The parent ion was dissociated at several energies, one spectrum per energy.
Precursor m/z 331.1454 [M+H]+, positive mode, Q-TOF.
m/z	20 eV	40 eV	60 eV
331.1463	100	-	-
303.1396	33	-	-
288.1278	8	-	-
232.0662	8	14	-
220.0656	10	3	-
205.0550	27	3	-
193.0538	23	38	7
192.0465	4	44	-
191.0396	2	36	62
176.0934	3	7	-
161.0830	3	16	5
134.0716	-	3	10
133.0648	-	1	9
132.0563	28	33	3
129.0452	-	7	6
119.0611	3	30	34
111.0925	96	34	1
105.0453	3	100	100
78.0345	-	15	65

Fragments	205.0550 C9H9N4S+; 193.0538 C8H9N4S+; 192.0465 C8H8N4S+; 191.0396 C8H7N4S+; 161.0830 C8H9N4+; 78.0345 C5H4N+
Formula	C14H18N8S
Smiles	CCCCn1nnnc1CSc1nnc(-c2cccnc2)n1C
